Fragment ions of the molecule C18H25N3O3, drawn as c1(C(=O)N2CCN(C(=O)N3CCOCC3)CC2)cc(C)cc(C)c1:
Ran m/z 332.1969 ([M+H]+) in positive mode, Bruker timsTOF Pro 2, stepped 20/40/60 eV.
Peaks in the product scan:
70.0289 -> I=0.02
77.0390 -> I=0.08
79.0546 -> I=0.09
103.0548 -> I=0.07
105.0703 -> I=0.44
114.0553 -> I=0.07
133.0653 -> I=1.00
245.1291 -> I=0.05
332.1972 -> I=0.17
CCS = 181.5
